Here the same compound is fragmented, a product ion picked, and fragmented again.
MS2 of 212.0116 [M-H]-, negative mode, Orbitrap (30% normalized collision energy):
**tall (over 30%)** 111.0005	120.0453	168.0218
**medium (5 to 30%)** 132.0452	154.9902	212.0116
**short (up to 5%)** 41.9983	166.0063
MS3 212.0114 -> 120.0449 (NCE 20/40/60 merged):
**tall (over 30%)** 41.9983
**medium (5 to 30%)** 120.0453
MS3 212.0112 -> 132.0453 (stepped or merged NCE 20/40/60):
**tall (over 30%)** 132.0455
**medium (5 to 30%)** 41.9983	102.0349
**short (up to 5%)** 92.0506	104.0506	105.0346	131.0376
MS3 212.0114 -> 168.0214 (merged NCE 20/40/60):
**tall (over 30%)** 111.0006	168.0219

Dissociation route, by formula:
C9H7ClNO3- -(C2HClO2)-> C7H6NO-
C9H7ClNO3- -(CHClO2)-> C8H6NO-
C9H7ClNO3- -(CO2)-> C8H7ClNO-
1. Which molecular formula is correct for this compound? C9H8ClNO3
2. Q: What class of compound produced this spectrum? Organic acids and derivatives / Carboxylic acids and derivatives
3. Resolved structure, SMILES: O=C(O)CNC(=O)c1ccc(Cl)cc1
